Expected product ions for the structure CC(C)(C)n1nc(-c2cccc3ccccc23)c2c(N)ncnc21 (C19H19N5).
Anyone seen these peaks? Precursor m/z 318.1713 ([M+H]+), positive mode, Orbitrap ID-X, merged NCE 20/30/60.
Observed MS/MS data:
262.1085 100
318.1714 26
190.0652 14
245.0824 7
218.0716 6
235.0981 6
193.0761 3
216.0686 2
220.0872 2
45.0447 2
